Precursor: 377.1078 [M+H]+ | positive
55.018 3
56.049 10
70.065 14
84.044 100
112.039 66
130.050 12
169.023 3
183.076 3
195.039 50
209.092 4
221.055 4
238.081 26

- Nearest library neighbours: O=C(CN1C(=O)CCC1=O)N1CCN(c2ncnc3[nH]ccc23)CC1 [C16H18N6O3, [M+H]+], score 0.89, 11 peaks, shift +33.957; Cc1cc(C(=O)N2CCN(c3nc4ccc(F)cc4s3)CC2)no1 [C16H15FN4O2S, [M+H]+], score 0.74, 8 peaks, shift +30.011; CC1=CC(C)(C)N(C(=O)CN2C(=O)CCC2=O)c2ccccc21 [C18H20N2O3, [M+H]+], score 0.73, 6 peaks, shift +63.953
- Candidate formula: C17H17FN4O3S
- MS2 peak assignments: 238.081 C11H13FN3S+; 195.039 C9H8FN2S+; 112.039 C5H6NO2+; 84.044 C4H6NO+; 70.065 C4H8N+
- Which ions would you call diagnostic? 70.065 = pyrrolinium (proline/pyrrolidine immonium)
- Resolved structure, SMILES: O=C(CN1C(=O)CCC1=O)N1CCN(c2nc3c(F)cccc3s2)CC1
- Instrument: Orbitrap ID-X
- Collision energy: NCE 60
